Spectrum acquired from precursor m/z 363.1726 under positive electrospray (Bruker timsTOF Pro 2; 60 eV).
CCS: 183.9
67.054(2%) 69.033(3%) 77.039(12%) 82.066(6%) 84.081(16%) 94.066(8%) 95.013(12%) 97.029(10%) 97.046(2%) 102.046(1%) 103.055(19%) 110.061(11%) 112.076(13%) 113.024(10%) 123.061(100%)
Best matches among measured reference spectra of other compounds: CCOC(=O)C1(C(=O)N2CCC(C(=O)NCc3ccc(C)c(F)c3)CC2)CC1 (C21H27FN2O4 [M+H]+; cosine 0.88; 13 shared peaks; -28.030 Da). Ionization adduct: [M+H]+. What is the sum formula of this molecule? C19H23FN2O4. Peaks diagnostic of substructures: 84.081 = tetrahydropyridinium (piperidine type), 77.039 = phenyl. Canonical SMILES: Cc1ccc(CNC(=O)C2CCN(C(=O)C3(C(=O)O)CC3)CC2)cc1F.
